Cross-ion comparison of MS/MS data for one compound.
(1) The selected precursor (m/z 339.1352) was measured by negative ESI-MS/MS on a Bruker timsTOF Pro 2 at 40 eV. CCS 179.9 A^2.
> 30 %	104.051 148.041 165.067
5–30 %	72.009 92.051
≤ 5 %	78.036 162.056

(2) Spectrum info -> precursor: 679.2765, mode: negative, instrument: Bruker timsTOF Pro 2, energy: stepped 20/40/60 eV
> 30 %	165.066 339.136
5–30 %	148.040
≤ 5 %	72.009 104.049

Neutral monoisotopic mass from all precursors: 340.1425 from 339.1352 as [M-H]-; 340.1419 from 679.2765 as [2M-H]-.
FORMULA	C19H20N2O4
FRAGMENTS	from the [M-H]- precursor, 165.067 C8H9N2O2-, 148.041 C8H6NO2-, 104.051 C7H6N-, 92.051 C6H6N-, 72.009 C2H2NO2-
SMILES	O=C(Cc1ccc2c(c1)CCCO2)NC(Cc1ccncc1)C(=O)O
